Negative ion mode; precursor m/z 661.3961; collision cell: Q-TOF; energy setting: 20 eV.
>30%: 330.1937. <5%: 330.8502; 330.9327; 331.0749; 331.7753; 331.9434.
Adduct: [2M-H]-
Formula: C17H25N5O2
Precursor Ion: C34H49N10O4-
